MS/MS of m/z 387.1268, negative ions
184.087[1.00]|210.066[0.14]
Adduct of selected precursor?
[M-H]-
Neutral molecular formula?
C22H17FN4O2
Compound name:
2-[2-(4-fluorophenyl)-1,3-oxazol-4-yl]-N-{2-[(pyridin-4-yl)amino]phenyl}acetamide
Give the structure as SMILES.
C(=O)(Cc1coc(-c2ccc(F)cc2)n1)Nc1ccccc1Nc1ccncc1
Which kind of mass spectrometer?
Bruker timsTOF Pro 2
Which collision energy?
40 eV
CCS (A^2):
202.2
